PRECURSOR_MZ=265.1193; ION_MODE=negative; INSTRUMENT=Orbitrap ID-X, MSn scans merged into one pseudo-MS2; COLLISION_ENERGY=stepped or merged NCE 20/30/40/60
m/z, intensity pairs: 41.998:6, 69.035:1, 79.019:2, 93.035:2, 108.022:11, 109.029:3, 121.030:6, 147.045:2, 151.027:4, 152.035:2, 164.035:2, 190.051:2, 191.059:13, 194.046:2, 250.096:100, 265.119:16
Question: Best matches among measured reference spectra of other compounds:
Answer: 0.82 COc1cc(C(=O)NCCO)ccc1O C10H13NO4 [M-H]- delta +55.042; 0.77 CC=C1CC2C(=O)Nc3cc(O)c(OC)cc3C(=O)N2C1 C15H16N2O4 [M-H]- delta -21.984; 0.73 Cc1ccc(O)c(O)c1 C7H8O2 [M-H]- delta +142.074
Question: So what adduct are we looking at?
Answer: [M-H]-
Question: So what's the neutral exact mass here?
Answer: 266.1267
Question: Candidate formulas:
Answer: C13H18N2O4 (-0.3 ppm), C11H20F2N2OS (+0.5 ppm), C8H19ClN6O2 (+2.9 ppm), C10H19FN2O5 (-4.6 ppm), C14H19FN2S (+4.8 ppm); 7 CHNOPSFCl formulas within 5 ppm
Question: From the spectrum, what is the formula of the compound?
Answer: C13H18N2O4
Question: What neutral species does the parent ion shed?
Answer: CH3 (a methyl radical) to 250.096
Question: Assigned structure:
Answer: COc1ccc(O)c(C(=O)NCC2CNCCO2)c1
